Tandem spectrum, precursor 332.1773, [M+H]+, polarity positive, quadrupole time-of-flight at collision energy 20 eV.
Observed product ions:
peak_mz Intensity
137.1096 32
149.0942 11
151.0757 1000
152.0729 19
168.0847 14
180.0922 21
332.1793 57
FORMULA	C18H22FN3O2
GROUPS	methoxy; secondary amine; benzene ring; pyridine; pyrrolidine; aryl fluoride
NAME	N-[(2,6-dimethoxyphenyl)methyl]-1-(3-fluoropyridin-2-yl)pyrrolidin-3-amine
SMILES	C1C(NCc2c(OC)cccc2OC)CCN1c1ncccc1F
